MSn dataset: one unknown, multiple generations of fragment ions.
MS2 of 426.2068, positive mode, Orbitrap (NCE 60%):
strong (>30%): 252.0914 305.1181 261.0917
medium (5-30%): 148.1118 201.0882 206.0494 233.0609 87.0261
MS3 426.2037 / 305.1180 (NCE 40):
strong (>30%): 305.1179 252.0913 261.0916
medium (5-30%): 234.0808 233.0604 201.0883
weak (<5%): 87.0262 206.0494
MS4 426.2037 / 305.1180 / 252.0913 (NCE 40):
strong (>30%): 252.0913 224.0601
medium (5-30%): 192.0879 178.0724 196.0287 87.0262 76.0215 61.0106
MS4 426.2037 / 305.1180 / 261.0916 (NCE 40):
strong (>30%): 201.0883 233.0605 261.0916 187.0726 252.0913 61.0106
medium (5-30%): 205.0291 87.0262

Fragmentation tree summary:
C21H28N7OS+, minus C8H11N gives C13H17N6OS+, minus C3H3N gives C10H14N5OS+
C21H28N7OS+, minus C8H11N gives C13H17N6OS+, minus C2H4O gives C11H13N6S+
Q: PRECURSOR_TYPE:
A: [M+H]+
Q: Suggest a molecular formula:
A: C21H27N7OS
Q: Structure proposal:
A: CCN(CCNC(=O)c1nc(N2CCSCC2)c2cnn(C)c2n1)c1ccccc1
Q: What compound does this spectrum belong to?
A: N-{2-[ETHYL(PHENYL)AMINO]ETHYL}-1-METHYL-4-(THIOMORPHOLIN-4-YL)-1H-PYRAZOLO[3,4-D]PYRIMIDINE-6-CARBOXAMIDE
